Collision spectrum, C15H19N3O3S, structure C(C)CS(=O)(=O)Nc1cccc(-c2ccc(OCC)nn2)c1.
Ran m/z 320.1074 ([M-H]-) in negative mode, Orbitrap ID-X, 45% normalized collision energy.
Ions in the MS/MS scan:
strong (>30%): 213.0891 [C12H11N3O-] 185.0579 [C10H7N3O-] 214.0970 [C12H12N3O-] 186.0657 [C10H8N3O-]
medium (5-30%): 292.0738 [C13H14N3O3S-] 222.0576 184.0504 [C10H6N3O-] 63.9616 [O2S-]
